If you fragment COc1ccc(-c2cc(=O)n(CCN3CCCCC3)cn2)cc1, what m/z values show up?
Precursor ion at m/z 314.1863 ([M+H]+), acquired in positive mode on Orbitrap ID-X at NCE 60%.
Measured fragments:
# high, 30-100%
112.1119	229.0972
# mid, 5-30%
69.0697	147.0804	158.0599	186.0787	214.0737
# low, 0-5%
55.0542	56.0494	58.0650	69.0334	84.0806	97.0396	133.0648	186.0553	202.0862
